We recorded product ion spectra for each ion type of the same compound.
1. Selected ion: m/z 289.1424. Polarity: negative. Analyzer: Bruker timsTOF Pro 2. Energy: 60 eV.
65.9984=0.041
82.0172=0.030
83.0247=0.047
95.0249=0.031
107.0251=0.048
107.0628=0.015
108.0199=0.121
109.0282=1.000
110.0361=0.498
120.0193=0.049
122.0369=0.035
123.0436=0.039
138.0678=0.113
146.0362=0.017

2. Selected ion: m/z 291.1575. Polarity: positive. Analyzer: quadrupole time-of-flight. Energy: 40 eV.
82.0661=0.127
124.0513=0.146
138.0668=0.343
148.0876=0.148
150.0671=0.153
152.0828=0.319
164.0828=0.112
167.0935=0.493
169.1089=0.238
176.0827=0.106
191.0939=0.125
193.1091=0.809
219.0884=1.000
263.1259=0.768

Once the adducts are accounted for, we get 290.1497 from 289.1424 as [M-H]-; 290.1502 from 291.1575 as [M+H]+.
Provide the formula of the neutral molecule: C13H18N6O2
Note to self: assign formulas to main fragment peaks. from the [M-H]- precursor, 138.0678 C6H8N3O-; 120.0193 C5H2N3O-; 110.0361 C4H4N3O-; 108.0199 C4H2N3O-; 107.0251 C5H3N2O-
Connectivity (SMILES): CCOc1cc(N2CCC(c3nc(=O)[nH][nH]3)CC2)ncn1
Q: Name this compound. 5-[1-(6-ethoxypyrimidin-4-yl)piperidin-4-yl]-2,3-dihydro-1H-1,2,4-triazol-3-one
